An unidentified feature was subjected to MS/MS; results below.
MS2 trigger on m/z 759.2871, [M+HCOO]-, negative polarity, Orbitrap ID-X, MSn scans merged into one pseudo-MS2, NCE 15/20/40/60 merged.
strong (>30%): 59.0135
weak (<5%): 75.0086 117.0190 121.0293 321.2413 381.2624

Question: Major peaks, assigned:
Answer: 59.0135 C2H3O2-
Question: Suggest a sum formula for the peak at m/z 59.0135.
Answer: C2H3O2-
Question: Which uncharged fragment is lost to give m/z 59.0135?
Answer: C36H44O14
Question: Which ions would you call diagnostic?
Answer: 59.0135 = acetate or sugar cross-ring ion
Question: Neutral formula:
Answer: C37H46O14
Question: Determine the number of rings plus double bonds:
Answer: 15
Question: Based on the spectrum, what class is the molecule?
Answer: Hexacarboxylic acids and derivatives
Question: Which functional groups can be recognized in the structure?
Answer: ester, ketone, alcohol, benzene ring
Question: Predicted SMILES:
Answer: CC(=O)OCC(=O)OC1C2C(OC(=O)c3ccccc3)C(C)CC2(O)C(OC(C)=O)C2(C)C3CC(C)(C)C(=O)C3CC1(OC(C)=O)C2OC(C)=O
Question: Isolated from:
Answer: Euphorbia paralias, Euphorbia segetalis
